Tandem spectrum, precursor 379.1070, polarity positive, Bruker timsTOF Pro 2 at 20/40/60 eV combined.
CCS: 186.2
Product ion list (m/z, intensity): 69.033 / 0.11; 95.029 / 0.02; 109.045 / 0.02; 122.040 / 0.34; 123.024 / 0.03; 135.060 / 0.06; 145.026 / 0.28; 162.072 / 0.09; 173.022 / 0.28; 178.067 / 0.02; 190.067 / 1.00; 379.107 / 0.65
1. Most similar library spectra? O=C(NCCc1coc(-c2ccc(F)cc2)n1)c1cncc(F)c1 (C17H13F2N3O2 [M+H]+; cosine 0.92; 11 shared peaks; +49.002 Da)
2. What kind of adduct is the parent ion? [M+H]+
3. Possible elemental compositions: C19H14F4N2O2 (+1.5 ppm), C19H23ClN2S2 (+1.6 ppm), C13H25ClFO7P (-3.5 ppm), C13H17ClF2N6O3 (-5.7 ppm); 155 CHNOPSFCl formulas within 10 ppm
4. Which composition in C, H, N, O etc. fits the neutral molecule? C19H14F4N2O2
5. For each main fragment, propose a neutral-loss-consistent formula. 162.072 C10H9FN+, 145.026 C7H4F3+
6. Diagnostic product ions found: 109.045 = fluorobenzyl
7. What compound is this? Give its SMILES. C(Cc1coc(-c2ccc(F)cc2)n1)NC(=O)c1ccc(C(F)(F)F)cc1
8. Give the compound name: N-{2-[2-(4-fluorophenyl)-1,3-oxazol-4-yl]ethyl}-4-(trifluoromethyl)benzamide
